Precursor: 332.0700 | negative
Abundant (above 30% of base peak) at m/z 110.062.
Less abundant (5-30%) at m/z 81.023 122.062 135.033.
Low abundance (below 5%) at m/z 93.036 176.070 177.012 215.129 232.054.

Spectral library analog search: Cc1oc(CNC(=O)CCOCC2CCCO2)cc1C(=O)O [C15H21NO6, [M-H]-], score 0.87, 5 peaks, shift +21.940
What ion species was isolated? [M-H]-
Mass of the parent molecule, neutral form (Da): 333.0768
Which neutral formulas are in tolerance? C17H16ClNO4 (+1.5 ppm), C13H14F3N3O2S (+4.2 ppm), C10H18F2NO7P (-4.9 ppm), C9H13FN7O4P (+6.6 ppm), C13H20NO5PS (-8.1 ppm); 78 CHNOPSFCl formulas within 10 ppm
Which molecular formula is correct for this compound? C17H16ClNO4
Interpreted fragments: 135.033 C7H5NO2-, 122.062 C7H8NO-, 110.062 C6H8NO-
Structure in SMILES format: Cc1oc(CNC(=O)C2CC2c2cccc(Cl)c2)cc1C(=O)O
MS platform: Bruker timsTOF Pro 2
Which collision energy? 40 eV
CCS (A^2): 184.6
